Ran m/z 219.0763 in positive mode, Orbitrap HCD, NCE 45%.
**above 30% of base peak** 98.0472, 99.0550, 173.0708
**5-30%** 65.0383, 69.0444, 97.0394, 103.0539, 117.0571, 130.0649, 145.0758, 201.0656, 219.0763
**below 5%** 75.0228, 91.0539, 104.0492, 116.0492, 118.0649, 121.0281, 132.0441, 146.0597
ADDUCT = [M+H]+
FORMULA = C11H10N2O3
FRAGMENTS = 201.0656 C11H9N2O2+, 173.0708 C10H9N2O+, 145.0758 C9H9N2+, 99.0550 C4H7N2O+, 98.0472 C4H6N2O+, 97.0394 C4H5N2O+, 69.0444 C3H5N2+, 65.0383 C5H5+
SMILES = Cn1ccnc1Oc1cccc(C(=O)O)c1
NAME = 3-[(1-methyl-1h-imidazol-2-yl)oxy]benzoic acid
